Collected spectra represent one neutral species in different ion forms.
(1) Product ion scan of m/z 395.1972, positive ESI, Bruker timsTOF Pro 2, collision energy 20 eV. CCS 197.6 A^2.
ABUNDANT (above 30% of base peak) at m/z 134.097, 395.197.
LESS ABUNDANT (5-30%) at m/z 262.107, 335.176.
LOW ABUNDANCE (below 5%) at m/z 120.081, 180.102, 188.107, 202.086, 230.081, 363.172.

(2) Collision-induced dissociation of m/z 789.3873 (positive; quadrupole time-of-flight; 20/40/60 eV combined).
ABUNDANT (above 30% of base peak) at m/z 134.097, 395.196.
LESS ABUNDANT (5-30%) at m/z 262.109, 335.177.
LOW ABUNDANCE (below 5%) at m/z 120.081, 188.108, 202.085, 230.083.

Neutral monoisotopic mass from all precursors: 394.1899 from 395.1972 as [M+H]+, 394.1900 from 789.3873 as [2M+H]+.
What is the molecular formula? C23H26N2O4
Fragment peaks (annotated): from the [2M+H]+ precursor, 395.196 C23H27N2O4+; 335.177 C21H23N2O2+; 262.109 C14H16NO4+; 202.085 C12H12NO2+; 134.097 C9H12N+
Please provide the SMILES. C1(=O)CC(C(=O)NC(Cc2ccccc2)C(=O)OC)CN1c1cccc(C)c1C
Known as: methyl 2-{[1-(2,3-dimethylphenyl)-5-oxopyrrolidin-3-yl]formamido}-3-phenylpropanoate
